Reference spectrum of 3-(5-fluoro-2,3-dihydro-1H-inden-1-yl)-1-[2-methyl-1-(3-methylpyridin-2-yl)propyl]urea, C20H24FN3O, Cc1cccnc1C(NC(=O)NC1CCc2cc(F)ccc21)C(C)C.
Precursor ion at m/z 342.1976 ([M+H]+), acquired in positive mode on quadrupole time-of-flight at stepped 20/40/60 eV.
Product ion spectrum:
[191.119, 269]
[165.139, 503]
[148.113, 999]
[135.061, 222]
[118.066, 80]
[107.074, 108]
[106.066, 93]
